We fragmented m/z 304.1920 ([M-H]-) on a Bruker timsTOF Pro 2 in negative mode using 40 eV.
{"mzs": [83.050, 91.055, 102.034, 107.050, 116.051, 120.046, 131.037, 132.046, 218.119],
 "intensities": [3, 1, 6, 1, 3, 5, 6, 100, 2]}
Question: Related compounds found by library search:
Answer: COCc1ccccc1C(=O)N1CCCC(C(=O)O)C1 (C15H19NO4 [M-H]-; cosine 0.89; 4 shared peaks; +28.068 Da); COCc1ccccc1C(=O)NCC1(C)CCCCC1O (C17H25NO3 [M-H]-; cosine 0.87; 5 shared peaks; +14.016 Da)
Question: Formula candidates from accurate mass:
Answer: C18H27NO3 (+0.6 ppm), C11H24FN7O2 (+5.7 ppm), C16H26F3NO (+8.6 ppm); 10 CHNOPSFCl formulas within 10 ppm
Question: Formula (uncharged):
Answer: C18H27NO3
Question: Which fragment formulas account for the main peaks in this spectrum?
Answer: 132.046 C8H6NO-; 131.037 C8H5NO-; 102.034 C7H4N-
Question: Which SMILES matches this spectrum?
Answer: CC(C)(C)OCc1ccccc1C(=O)NCC1CCCC1O
Question: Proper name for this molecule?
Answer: 2-[(tert-butoxy)methyl]-N-{[(1R,2S)-2-hydroxycyclopentyl]methyl}benzamide
